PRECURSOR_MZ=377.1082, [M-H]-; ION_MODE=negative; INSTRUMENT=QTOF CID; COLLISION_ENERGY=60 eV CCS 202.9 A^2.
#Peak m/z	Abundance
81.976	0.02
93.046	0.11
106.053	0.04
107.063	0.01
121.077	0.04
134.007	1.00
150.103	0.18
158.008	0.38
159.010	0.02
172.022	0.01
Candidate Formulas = C12H26Cl2FN4O2P (+0.1 ppm), C20H18N4O2S (+1.1 ppm), C15H16ClFN8O (+9.3 ppm); 142 CHNOPSFCl formulas within 10 ppm
Formula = C20H18N4O2S
Smiles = O=C(c1ccc(-c2nc3ccccc3s2)o1)N1CCC(c2c[nH]cn2)CC1
